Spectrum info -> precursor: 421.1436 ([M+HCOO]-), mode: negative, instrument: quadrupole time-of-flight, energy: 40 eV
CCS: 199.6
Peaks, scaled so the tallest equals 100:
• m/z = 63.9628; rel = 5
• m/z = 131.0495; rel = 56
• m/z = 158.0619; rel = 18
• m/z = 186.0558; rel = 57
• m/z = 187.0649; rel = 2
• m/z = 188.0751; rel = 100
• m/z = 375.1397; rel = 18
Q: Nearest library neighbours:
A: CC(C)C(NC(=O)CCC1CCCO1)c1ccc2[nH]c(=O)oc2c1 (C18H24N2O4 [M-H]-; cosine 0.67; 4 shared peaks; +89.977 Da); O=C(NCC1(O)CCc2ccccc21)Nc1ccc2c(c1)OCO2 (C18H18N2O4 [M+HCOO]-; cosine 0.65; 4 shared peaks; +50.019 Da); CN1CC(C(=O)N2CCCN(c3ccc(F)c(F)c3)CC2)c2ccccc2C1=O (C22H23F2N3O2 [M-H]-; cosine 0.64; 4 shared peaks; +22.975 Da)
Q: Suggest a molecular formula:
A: C19H24N2O4S
Q: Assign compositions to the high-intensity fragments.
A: 375.1397 C19H23N2O4S-, 188.0751 C8H14NO2S-, 186.0558 C11H8NO2-, 158.0619 C10H8NO-, 131.0495 C9H7O-
Q: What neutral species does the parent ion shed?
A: CH2O2 (formic acid from the adduct) to 375.1397
Q: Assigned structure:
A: O=C(NCc1oc2ccccc2c1C)N1CCCC2(CCS(=O)(=O)C2)C1
